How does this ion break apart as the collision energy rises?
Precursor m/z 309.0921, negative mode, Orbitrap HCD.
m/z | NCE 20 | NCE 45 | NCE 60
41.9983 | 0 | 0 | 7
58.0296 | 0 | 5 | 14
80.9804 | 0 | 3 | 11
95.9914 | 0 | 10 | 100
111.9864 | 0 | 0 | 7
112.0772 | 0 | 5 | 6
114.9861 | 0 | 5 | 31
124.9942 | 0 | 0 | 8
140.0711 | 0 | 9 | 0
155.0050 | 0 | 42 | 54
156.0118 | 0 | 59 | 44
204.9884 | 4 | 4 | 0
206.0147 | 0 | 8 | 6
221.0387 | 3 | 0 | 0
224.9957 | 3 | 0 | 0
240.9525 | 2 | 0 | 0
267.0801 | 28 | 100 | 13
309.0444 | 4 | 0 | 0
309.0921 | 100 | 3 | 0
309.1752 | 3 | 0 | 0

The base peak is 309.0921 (C14H17N2O4S-) when the collision energy is low and 95.9914 (C4H2NS-) when it is high.
1. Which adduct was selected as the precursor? [M-H]-
2. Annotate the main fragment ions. 267.0801 C12H15N2O3S-, 156.0118 C6H6NO2S-, 155.0050 C6H5NO2S-, 95.9914 C4H2NS-, 80.9804 C4HS-, 58.0296 C2H4NO-
3. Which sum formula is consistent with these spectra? C14H18N2O4S
4. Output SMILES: COC(=O)c1csc(NC(=O)C2(C)CCN(C(C)=O)C2)c1
